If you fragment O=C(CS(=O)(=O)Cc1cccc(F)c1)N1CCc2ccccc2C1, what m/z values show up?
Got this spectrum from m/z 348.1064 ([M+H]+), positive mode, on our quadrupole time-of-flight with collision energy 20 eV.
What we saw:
mz | rel. int. | label
109.0456 | 100.0 | C7H6F+
134.0974 | 18.6 | 
160.0763 | 17.3 | 
174.0924 | 17.5 | 
175.0999 | 23.2 | 
222.0585 | 36.4 | C11H12NO2S+
284.1445 | 86.6 | 
348.1063 | 88.3 | C18H19FNO3S+
